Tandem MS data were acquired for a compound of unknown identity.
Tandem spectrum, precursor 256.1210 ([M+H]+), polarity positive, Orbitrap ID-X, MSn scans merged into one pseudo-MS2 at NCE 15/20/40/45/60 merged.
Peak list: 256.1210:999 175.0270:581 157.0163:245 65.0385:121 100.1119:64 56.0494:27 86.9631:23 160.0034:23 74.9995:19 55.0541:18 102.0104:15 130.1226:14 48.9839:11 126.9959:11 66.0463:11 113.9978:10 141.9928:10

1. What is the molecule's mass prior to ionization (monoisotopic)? 255.1138
2. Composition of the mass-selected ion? C12H19ClN3O+
3. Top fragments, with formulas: 157.0163 C6H6ClN2O+; 100.1119 C6H14N+; 65.0385 C5H5+
4. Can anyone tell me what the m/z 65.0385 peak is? C5H5+
5. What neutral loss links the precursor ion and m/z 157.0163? C6H13N
6. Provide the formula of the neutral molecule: C12H18ClN3O
7. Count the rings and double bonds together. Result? 5
8. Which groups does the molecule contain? amide; pyrazole; aryl chloride
9. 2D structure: [nH]1nc(CC)c(Cl)c1C(=O)N1CCCCCC1
